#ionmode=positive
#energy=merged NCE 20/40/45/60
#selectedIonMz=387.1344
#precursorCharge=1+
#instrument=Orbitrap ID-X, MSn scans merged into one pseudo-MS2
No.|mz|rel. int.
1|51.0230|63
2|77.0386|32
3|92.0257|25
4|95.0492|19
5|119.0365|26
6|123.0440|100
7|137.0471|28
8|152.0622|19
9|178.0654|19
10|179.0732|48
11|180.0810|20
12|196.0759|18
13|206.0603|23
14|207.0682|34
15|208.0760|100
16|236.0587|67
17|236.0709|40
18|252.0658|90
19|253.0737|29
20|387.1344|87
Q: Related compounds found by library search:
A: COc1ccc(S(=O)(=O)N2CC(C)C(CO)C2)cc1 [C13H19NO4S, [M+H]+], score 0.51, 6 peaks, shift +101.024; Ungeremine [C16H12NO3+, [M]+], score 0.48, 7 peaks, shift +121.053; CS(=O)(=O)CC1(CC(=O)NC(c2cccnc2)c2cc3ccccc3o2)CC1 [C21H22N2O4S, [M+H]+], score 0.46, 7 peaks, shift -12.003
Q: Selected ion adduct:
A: [M+H]+
Q: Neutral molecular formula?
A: C23H18N2O4
Q: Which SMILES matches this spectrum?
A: COc1ccccc1-n1c(C=Cc2ccc(O)c(O)c2)nc2ccccc2c1=O
